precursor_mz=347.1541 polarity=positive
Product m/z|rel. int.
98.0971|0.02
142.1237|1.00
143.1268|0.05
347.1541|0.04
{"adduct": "[M+H]+", "neutral_mass": "346.1463", "formula": "C17H22N4O2S", "precursor_ion": "C17H23N4O2S+", "smiles": "CCN(Cc1nnc(C(=O)Nc2ccccc2)s1)CC1CCCO1", "instrument": "Bruker timsTOF Pro 2", "collision_energy": "20 eV", "ccs": "190.7"}
